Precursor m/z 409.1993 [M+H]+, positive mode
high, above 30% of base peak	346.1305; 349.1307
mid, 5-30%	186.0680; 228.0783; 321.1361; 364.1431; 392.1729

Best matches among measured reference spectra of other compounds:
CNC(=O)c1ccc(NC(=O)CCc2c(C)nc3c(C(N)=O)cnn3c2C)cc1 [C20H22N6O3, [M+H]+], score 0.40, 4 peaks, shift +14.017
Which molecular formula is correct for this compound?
C21H24N6O3
Fragment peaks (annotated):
392.1729 C21H22N5O3+; 349.1307 C19H17N4O3+; 346.1305 C19H16N5O2+
Functional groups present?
amide, benzene ring, pyrazole, pyrimidine
Suggested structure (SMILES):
CCNC(=O)c1cccc(NC(=O)CCc2c(C)nc3c(C(N)=O)cnn3c2C)c1
Instrument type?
Bruker timsTOF Pro 2
CE:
40 eV
Collision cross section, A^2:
184.5
